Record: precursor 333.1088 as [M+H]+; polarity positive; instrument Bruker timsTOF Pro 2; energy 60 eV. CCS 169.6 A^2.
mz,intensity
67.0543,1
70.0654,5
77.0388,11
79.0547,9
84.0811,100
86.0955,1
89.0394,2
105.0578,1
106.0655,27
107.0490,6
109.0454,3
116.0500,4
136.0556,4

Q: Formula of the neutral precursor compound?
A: C14H18F2N2O3S
Q: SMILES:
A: Cc1ccc(NC(=O)C(F)F)cc1S(=O)(=O)N1CCCCC1
